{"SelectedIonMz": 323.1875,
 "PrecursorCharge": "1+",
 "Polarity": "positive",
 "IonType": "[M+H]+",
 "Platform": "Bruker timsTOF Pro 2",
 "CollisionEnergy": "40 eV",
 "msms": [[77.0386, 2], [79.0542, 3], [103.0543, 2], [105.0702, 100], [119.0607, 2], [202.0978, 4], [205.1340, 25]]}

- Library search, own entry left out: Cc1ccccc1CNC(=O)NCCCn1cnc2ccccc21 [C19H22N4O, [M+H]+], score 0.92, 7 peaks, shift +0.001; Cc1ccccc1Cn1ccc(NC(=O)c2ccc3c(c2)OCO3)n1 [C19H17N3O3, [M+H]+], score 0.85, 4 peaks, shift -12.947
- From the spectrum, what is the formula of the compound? C19H22N4O
- Precursor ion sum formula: C19H23N4O+
- Assign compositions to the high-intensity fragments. 205.1340 C12H17N2O+; 202.0978 C11H12N3O+; 105.0702 C8H9+
- Which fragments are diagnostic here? 77.0386 = phenyl
- Substructures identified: urea; benzene ring; imidazole
- Identity: 3-[3-(1H-1,3-benzodiazol-1-yl)propyl]-1-[(3-methylphenyl)methyl]urea
- What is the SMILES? n1cn(CCCNC(=O)NCc2cccc(C)c2)c2ccccc12
